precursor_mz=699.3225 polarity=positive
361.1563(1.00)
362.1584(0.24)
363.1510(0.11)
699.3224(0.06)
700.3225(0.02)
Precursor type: [2M+Na]+. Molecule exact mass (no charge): 338.1664. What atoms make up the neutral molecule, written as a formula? C17H26N2O3S. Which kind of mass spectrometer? Bruker timsTOF Pro 2. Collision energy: stepped 20/40/60 eV. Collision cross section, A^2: 255.3.
